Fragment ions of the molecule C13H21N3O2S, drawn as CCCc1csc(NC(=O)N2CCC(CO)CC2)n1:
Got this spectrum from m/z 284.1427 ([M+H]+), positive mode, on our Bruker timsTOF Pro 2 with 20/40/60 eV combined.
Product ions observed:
# Product m/z | I(rel) | Ion
79.054 | 6 | C6H7+
81.070 | 9 | C6H9+
116.108 | 47 | C6H14NO+
140.004 | 14 | C5H4N2OS+
142.087 | 18 | C7H12NO2+
169.044 | 100 | C7H9N2OS+
171.040 | 7 | 
284.143 | 39 | C13H22N3O2S+
Collision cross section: 171.4
